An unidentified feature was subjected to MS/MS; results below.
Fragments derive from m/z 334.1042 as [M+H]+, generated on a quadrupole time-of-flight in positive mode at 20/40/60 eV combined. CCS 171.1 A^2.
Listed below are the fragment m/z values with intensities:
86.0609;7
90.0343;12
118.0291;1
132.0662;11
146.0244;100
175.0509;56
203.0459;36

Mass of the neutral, [M+H]+ basis: 334.1042 - 1.0073 = 333.0969 Da
Got 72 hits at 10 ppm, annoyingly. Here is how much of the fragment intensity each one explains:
C12H16FN3O7 -0.9 ppm, 100%
C14H21FNO3PS +1.6 ppm, 100%
C15H15N3O6 +2.5 ppm, 100%
C13H12FN7O3 -4.9 ppm, 100%
Parsimony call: C15H15N3O6 (+2.5 ppm, RDBE 10) beats C12H16FN3O7, which covers the fragments equally but needs more heteroatom kinds.
Major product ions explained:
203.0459 C10H7N2O3+, loss of C5H9NO3
175.0509 C9H7N2O2+, loss of C6H9NO4
146.0244 C8H4NO2+, loss of C7H12N2O4
132.0662 C5H10NO3+, loss of C10H6N2O3
90.0343 C6H4N+, loss of C9H12N2O6
86.0609 C4H8NO+, loss of C11H8N2O5
Here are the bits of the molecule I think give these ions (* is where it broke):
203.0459 *C(=O)Cn1c(=O)[nH]c2ccccc2c1=O
175.0509 *Cn1c(=O)[nH]c2ccccc2c1=O
132.0662 *N1CCOCC1C(=O)O
86.0609 *C1COCCN1*
It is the C15H15N3O6 compound drawn as C(C(=O)N1CCOCC1C(=O)O)n1c(=O)[nH]c2ccccc2c1=O.
